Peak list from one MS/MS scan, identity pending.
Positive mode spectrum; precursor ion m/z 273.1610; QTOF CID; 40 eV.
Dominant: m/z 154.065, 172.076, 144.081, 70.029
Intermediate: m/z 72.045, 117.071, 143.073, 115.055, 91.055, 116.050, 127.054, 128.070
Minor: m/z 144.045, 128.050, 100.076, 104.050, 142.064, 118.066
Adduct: [M+H]+
Formula: C16H20N2O2
Smiles: CCn1c(C(=O)N2CCOCC2C)cc2ccccc21
